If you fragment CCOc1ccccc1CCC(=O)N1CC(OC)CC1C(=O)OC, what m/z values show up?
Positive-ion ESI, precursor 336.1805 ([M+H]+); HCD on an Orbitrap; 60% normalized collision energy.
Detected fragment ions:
# HIGH (> 30 %)
100.075 [C5H10NO+], 68.049 [C4H6N+], 107.049 [C7H7O+], 149.059 [C9H9O2+]
# MID (5–30 %)
121.065 [C8H9O+], 135.080 [C9H11O+], 160.097 [C7H14NO3+], 91.054 [C7H7+], 128.070 [C6H10NO2+]
# LOW (≤ 5 %)
107.085 [C8H11+], 109.064 [C7H9O+], 93.070 [C7H9+]
